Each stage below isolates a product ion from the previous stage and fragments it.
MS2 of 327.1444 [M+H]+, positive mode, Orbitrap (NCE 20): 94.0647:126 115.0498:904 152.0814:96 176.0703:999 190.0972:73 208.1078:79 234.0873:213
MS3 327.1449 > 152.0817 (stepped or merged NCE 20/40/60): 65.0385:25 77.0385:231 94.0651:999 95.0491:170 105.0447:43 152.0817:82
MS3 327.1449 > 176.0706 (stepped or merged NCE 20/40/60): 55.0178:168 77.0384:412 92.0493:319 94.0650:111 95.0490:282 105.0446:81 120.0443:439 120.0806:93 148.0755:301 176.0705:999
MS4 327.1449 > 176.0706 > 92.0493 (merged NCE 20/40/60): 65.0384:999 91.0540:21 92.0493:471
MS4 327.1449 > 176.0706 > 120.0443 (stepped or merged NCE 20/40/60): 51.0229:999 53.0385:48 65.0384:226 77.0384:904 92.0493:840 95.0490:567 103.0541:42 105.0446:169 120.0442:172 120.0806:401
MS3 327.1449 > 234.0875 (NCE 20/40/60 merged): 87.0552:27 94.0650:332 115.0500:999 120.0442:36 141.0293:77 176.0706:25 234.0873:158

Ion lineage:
C17H19N4O3+ -(C10H9NO2)-> C7H10N3O+
C17H19N4O3+ -(C7H9N3O)-> C10H10NO2+ -(C4H4O2)-> C6H6N+
C17H19N4O3+ -(C7H9N3O)-> C10H10NO2+ -(C3H4O)-> C7H6NO+
C17H19N4O3+ -(C6H7N)-> C11H12N3O3+
{"formula": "C17H18N4O3", "smiles": "O=C(CCC(=O)Nc1ccccc1)NNC(=O)Nc1ccccc1", "name": "2-(4-anilino-4-oxobutanoyl)-N-phenylhydrazinecarboxamide"}
